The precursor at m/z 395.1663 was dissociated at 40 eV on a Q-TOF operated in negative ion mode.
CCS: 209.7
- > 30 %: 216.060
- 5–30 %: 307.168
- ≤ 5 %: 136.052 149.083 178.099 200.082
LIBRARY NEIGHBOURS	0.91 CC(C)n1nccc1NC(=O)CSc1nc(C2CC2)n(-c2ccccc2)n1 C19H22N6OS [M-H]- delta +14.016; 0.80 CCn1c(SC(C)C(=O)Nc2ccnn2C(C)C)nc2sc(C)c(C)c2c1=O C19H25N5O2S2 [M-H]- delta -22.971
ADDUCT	[M-H]-
FORMULA	C20H24N6OS
GROUPS	amide; thioether; benzene ring; pyrazole
SMILES	CC(Sc1nc(C2CC2)n(-c2ccccc2)n1)C(=O)Nc1ccnn1C(C)C
